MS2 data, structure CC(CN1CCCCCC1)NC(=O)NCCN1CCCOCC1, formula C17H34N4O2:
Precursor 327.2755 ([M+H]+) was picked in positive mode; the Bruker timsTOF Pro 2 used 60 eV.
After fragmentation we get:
86.097 (29.1) <C5H12N+>; 99.056 (18.3) <C4H7N2O+>; 100.076 (19.5) <C5H10NO+>; 101.072 (11.6) <C4H9N2O+>; 113.072 (58.6) <C5H9N2O+>; 127.087 (33.4) <C6H11N2O+>; 128.108 (41.4) <C7H14NO+>; 140.144 (100.0) <C9H18N+>; 143.082 (51.6) <C6H11N2O2+>; 171.113 (14.1) <C8H15N2O2+>; 183.150 (29.9) <C10H19N2O+>
